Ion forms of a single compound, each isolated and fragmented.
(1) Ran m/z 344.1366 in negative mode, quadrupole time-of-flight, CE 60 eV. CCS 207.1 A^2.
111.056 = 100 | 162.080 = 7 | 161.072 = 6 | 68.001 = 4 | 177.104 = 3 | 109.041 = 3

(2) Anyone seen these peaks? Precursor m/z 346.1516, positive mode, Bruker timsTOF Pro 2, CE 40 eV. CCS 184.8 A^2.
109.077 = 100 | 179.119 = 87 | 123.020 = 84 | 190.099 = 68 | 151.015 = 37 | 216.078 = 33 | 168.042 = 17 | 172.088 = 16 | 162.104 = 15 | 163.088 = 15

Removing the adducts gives 345.1439 from 344.1366 as [M-H]-; 345.1443 from 346.1516 as [M+H]+.
Q: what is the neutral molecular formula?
C16H19N5O4
Top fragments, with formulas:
from the [M-H]- precursor, 161.072 C9H9N2O-, 111.056 C5H7N2O-, 68.001 C2N2O-
Proper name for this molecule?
5-({1-[5-(propan-2-yl)-1,2,4-oxadiazol-3-yl]cyclopentyl}carbamoyl)pyrazine-2-carboxylic acid
Give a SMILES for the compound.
CC(C)c1nc(C2(NC(=O)c3cnc(C(=O)O)cn3)CCCC2)no1
